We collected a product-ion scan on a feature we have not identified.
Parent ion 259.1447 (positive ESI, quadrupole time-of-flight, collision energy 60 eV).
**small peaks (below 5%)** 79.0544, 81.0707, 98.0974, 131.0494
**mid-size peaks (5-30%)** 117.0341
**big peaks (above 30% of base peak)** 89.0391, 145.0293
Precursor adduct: [M+H]+
Calc. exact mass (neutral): 258.1368
Report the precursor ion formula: C15H19N2O2+
Main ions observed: 145.0293 C9H5O2+; 117.0341 C8H5O+; 89.0391 C7H5+
Looking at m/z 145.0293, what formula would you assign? C9H5O2+
Loss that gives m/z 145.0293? C6H14N2
Elemental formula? C15H18N2O2
How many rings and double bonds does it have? 8
Detected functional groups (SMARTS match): amide; primary amine; benzene ring; piperidine; furan
Which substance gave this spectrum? 1-[1-(1-benzofuran-3-carbonyl)piperidin-2-yl]methanamine
Which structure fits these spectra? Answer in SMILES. c1cccc2occ(C(=O)N3CCCCC3CN)c12
